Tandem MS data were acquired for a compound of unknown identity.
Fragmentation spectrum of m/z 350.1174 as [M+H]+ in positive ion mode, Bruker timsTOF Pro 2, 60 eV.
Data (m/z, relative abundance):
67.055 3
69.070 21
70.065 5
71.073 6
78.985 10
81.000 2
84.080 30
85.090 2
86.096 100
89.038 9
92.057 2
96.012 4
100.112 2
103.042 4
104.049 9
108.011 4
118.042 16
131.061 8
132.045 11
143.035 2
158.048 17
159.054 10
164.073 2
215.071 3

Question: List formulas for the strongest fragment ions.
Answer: 159.054 C9H7N2O+, 86.096 C5H12N+, 84.080 C5H10N+, 78.985 CH3O2S+, 69.070 C5H9+
Question: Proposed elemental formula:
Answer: C16H19N3O4S
Question: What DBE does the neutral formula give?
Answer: 9
Question: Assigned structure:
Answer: o1c(-c2noc(C(NS(C)(=O)=O)C(C)(C)C)n2)cc2ccccc12
